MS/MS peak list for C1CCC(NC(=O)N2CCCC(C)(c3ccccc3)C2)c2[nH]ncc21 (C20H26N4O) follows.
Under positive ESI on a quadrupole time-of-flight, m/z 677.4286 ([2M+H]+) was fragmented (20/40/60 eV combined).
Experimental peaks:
mz=121.0761 | rel_int=16.3 | label=C7H9N2+
mz=176.1450 | rel_int=14.2 | label=C12H18N+
mz=202.1236 | rel_int=3.2 | label=C13H16NO+
mz=219.1491 | rel_int=30.1 | label=C13H19N2O+
mz=339.2186 | rel_int=100.0 | label=C20H27N4O+
CCS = 254.2
